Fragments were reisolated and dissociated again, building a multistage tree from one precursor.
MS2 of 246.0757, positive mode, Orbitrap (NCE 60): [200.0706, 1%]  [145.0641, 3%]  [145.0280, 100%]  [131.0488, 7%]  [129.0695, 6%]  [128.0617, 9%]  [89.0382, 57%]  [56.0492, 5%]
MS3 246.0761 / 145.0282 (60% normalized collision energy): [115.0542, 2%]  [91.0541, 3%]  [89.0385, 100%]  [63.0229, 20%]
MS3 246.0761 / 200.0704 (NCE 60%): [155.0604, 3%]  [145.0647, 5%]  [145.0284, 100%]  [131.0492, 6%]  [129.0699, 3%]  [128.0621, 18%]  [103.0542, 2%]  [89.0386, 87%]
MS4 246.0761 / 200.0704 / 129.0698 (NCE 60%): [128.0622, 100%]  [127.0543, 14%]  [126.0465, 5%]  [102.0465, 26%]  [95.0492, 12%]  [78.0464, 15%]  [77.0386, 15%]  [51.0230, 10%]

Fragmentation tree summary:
C13H12NO4+, minus C4H7NO2 gives C9H5O2+
C13H12NO4+, minus CH2O2 gives C12H10NO2+
ADDUCT: [M+H]+
FORMULA: C13H11NO4
SMILES: O=C(NC1(C(=O)O)CC1)c1cc2ccccc2o1
